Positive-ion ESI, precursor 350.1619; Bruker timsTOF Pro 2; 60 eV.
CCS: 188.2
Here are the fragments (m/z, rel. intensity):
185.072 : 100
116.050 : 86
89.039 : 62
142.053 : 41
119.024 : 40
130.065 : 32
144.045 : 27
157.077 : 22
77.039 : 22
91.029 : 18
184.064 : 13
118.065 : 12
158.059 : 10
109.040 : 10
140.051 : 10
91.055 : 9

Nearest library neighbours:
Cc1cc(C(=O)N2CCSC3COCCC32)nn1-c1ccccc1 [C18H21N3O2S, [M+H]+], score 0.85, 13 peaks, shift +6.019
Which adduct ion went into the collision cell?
[M+H]+
What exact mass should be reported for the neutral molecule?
349.1539
Formula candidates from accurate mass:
C16H20FN5O3 (-1.1 ppm), C10H21FN9O2P (+1.8 ppm), C19H19N5O2 (+2.1 ppm), C11H26ClF2N5OS (+9.0 ppm), C13H23F4NO5 (+9.7 ppm); 55 CHNOPSFCl formulas within 10 ppm
Provide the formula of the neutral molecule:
C19H19N5O2
Proposed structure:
Cc1cc(C(=O)Nc2cccc(C(=O)N(C)C)n2)nn1-c1ccccc1
